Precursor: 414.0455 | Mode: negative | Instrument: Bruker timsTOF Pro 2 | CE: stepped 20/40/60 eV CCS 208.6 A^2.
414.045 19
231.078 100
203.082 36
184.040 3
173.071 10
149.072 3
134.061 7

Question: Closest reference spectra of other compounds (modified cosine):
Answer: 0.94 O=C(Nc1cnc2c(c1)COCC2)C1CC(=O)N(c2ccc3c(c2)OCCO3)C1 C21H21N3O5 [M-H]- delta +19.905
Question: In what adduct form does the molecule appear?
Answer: [M-H]-
Question: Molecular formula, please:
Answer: C19H18BrN3O3
Question: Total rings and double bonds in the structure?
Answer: 12
Question: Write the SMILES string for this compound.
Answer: O=C(Nc1cnc2c(c1)COCC2)C1CC(=O)N(c2cccc(Br)c2)C1
